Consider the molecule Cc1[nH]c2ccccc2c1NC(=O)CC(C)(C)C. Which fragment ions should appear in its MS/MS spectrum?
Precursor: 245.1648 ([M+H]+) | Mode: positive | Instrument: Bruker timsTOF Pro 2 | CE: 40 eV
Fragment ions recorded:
tall [above 30% of base peak]: [130.0654 [C9H8N+]]
medium [5-30%]: [103.0545,132.0685 [C8H8N2+],147.0920 [C9H11N2+]]
short [below 5%]: [77.0382 [C6H5+],120.0808]
Ion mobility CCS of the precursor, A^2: 159.4
